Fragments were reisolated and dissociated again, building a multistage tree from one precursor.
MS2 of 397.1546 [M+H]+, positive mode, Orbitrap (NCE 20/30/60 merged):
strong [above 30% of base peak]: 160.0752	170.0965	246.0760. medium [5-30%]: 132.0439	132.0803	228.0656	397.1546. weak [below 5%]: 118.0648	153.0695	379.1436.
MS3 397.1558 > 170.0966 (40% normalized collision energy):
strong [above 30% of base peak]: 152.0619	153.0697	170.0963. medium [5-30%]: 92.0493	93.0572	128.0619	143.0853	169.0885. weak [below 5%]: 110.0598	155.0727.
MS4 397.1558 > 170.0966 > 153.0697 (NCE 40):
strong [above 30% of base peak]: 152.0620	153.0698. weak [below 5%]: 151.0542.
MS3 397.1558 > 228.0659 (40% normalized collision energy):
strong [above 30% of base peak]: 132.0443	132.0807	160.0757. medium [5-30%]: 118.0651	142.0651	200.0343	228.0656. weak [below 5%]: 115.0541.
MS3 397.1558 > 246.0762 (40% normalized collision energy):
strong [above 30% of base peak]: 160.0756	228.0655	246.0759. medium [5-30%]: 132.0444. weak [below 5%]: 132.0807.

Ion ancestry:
C25H21N2O3+ -(C13H9NO3)-> C12H12N+ -(H3N)-> C12H9+
C25H21N2O3+ -(C12H11N)-> C13H10NO3+
- Candidate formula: C25H20N2O3
- Give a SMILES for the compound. n12c(=O)c(C(=O)Nc3ccccc3-c3ccccc3)c(O)c3cccc(c31)CCC2
